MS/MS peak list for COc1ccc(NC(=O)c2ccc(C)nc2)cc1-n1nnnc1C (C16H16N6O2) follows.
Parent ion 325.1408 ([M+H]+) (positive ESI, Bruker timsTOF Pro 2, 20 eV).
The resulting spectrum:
**+++, 30-100%** 297.1361
**++, 5-30%** 120.0453 [C7H6NO+]	242.1062	256.1088	279.1255	282.1194
**+, 0-5%** 281.1042
Collision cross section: 173.6
